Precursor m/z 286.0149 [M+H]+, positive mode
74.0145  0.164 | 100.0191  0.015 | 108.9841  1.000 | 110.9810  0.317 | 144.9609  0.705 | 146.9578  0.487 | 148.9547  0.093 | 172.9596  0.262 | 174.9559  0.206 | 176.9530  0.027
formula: C11H9Cl2N3O2
smiles: CC(NC(=O)c1c(Cl)cccc1Cl)c1ncon1
instrument: Bruker timsTOF Pro 2
collision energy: 60 eV
ccs: 153.7
